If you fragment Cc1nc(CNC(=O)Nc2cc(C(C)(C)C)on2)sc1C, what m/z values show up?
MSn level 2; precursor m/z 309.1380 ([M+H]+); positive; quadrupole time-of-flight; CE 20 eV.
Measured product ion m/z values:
126.0376 95 C6H8NS+
141.0484 2 C6H9N2S+
141.1027 10 C7H13N2O+
143.0641 87 C6H11N2S+
167.0819 100 C8H11N2O2+
169.0434 14 C7H9N2OS+
309.1384 50 C14H21N4O2S+
Ion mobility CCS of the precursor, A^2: 180.8
